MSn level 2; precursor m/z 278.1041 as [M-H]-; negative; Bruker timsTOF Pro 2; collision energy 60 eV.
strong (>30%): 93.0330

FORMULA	C14H17NO5
FRAGMENTS	93.0330 C6H5O-
SMILES	O=C(O)C1COCCN1C(=O)CCOc1ccccc1
